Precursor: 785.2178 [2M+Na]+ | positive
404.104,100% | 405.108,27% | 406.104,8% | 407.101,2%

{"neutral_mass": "381.1147", "formula": "C20H19N3O3S", "fragments": "404.104 C20H19N3NaO3S+", "instrument": "Bruker timsTOF Pro 2", "collision_energy": "20/40/60 eV combined", "ccs": "273.3"}
